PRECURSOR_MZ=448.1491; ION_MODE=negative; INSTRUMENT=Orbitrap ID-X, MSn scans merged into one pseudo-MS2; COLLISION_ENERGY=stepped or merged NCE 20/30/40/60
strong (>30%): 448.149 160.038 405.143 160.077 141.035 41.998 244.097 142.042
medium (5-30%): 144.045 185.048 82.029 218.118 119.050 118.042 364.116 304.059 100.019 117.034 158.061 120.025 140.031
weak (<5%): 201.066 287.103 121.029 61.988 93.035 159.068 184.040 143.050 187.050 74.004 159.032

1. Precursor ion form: [M-H]-
2. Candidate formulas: C22H22F3N3O4 (+0.3 ppm), C20H24F5N3OS (+0.8 ppm), C16H32FNO8S2 (+2.3 ppm), C11H24F5N5O8 (+4.2 ppm), C15H33FN3O5PS2 (-4.3 ppm); 113 CHNOPSFCl formulas within 5 ppm
3. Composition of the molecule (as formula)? C22H22F3N3O4
4. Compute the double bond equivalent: 12
5. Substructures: amide; methoxy; urea; benzene ring; trifluoromethyl
6. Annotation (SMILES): COCCOc1ccc(C2NC(=O)NC(C)=C2C(=O)Nc2ccccc2C(F)(F)F)cc1
